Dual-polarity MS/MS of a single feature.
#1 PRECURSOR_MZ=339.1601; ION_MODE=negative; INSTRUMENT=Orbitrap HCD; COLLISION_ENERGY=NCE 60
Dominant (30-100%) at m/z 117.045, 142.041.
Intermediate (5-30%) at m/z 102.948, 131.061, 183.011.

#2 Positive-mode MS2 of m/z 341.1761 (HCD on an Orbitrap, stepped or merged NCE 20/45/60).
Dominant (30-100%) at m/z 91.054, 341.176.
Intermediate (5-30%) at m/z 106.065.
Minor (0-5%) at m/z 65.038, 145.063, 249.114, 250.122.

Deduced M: 340.1674 from 339.1601 as [M-H]-; 340.1688 from 341.1761 as [M+H]+.
- Assigned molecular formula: C22H20N4
- Top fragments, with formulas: from the [M+H]+ precursor, 250.122 C15H14N4+; 249.114 C15H13N4+; 145.063 C8H7N3+; 106.065 C7H8N+; 91.054 C7H7+
- Compound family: Benzodiazines
- Report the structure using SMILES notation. c1cccc2c(NCc3ccccc3)nc(NCc3ccccc3)nc12
- Library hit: DBeQ
